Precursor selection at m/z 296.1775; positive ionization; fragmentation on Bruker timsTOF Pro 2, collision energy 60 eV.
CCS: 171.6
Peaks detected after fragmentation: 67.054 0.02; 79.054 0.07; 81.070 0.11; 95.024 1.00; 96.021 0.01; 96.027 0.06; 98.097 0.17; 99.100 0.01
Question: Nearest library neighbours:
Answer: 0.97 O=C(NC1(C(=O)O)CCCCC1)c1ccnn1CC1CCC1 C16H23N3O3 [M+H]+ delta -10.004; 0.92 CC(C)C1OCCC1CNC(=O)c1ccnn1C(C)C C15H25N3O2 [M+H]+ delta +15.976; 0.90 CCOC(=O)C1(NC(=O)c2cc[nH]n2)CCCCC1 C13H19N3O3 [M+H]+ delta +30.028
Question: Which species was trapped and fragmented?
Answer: [M+H]+
Question: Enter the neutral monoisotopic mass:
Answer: 295.1696
Question: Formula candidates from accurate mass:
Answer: C17H26ClNO (-0.2 ppm), C15H22FN3O2 (+2.1 ppm), C13H27FNO3P (-3.5 ppm), C14H27ClFNO2 (-4.1 ppm), C18H21N3O (+6.0 ppm); 13 CHNOPSFCl formulas within 10 ppm
Question: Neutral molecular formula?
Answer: C15H22FN3O2
Question: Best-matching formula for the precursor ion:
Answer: C15H23FN3O2+
Question: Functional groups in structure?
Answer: amide; pyrazole
Question: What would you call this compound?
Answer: rac-N-[(1R,2R)-2-fluorocyclohexyl]-1-(oxan-4-yl)-1H-pyrazole-5-carboxamide
Question: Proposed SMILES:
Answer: O=C(NC1CCCCC1F)c1ccnn1C1CCOCC1
